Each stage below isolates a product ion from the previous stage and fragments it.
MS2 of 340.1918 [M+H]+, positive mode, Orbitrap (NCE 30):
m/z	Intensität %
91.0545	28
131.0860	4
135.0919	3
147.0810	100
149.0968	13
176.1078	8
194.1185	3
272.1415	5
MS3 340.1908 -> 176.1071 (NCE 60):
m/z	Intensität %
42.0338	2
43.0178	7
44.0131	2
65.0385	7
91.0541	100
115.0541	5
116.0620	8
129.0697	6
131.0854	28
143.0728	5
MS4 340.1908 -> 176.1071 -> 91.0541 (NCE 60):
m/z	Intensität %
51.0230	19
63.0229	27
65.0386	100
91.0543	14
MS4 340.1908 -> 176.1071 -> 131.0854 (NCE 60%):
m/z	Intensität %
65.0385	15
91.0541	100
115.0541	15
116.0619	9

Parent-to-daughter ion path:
C21H26NO3+ -(C10H12O2)-> C11H14NO+ -(C4H7NO)-> C7H7+
C21H26NO3+ -(C10H12O2)-> C11H14NO+ -(CH3NO)-> C10H11+
Which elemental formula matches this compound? C21H25NO3
Identify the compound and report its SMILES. CC(O)(CCc1ccccc1)C(=O)NC1CCCOc2ccccc21
